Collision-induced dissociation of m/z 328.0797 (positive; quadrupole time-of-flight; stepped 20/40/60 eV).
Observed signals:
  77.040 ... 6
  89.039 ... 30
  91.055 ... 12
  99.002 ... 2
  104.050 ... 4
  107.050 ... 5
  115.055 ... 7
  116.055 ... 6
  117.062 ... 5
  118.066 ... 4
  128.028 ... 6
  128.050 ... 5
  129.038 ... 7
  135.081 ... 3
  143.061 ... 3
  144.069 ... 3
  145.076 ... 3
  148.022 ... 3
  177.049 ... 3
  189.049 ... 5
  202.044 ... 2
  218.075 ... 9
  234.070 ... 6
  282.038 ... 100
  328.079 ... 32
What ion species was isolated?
[M+H]+
Computed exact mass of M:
327.0711
What's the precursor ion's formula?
C13H18N3O3S2+
Propose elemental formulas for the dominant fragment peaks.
282.038 C11H12N3O2S2+; 91.055 C7H7+; 89.039 C7H5+
Propose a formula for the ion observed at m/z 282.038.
C11H12N3O2S2+
So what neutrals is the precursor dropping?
C2H6O (ethanol) to 282.038
What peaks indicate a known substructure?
91.055 = benzyl/tropylium, 77.040 = phenyl
Which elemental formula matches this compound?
C13H17N3O3S2
What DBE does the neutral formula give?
7
Substructures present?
aniline nitrogen, sulfonamide, benzene ring
Compound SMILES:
CCOCc1cccc(S(=O)(=O)N(C)c2nnc(C)s2)c1
